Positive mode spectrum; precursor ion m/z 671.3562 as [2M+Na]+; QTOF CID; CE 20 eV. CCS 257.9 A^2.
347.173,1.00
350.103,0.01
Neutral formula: C20H24N2O2
What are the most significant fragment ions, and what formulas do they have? 347.173 C20H24N2NaO2+
